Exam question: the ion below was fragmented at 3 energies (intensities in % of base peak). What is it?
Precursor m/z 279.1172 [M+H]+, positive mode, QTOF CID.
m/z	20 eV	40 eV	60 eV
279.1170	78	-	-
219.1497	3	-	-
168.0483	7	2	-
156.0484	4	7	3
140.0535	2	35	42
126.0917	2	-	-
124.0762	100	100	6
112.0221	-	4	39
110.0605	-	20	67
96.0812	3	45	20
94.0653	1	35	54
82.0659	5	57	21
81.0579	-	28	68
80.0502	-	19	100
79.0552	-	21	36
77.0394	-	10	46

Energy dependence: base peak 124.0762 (C7H10NO+) at low CE -> 80.0502 (C5H6N+) at high CE.
1. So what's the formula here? C14H18N2O2S
2. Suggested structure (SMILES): CC(C)c1cnc(Cn2c3c(sc2=O)CCCC3)o1
